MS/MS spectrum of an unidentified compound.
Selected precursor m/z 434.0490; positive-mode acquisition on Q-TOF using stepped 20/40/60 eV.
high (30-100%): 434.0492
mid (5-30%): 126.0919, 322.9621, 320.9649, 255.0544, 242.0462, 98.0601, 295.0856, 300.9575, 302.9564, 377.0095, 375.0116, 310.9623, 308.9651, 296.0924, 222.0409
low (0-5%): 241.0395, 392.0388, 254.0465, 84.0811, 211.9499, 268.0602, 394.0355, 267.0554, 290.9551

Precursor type [M+H]+; M(neutral) = 434.0490 - 1.0073 = 433.0417 Da.
Elemental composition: C17H16BrF4N3O, +1.0 ppm, RDBE 9.
Proposed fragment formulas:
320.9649 C11H6BrF4N2+, loss of C6H11NO
300.9575 C11H5BrF3N2+, loss of C6H12FNO
295.0856 C15H11F4N2+, loss of C2H6BrNO
255.0544 C12H7F4N2+, loss of C5H10BrNO
242.0462 C11H6F4N2+, loss of C6H11BrNO
126.0919 C7H12NO+, loss of C10H5BrF4N2
98.0601 C5H8NO+, loss of C12H9BrF4N2
Fragment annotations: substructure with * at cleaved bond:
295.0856 *c1cc(F)c2nc(C(F)(F)F)cc(N3CCC(*)CC3)c2c1
126.0919 *CCC(CC*)NC(C)=O
The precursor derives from N-{1-[6-bromo-8-fluoro-2-(trifluoromethyl)quinolin-4-yl]piperidin-4-yl}acetamide (C17H16BrF4N3O), SMILES CC(=O)NC1CCN(c2cc(C(F)(F)F)nc3c(F)cc(Br)cc23)CC1.
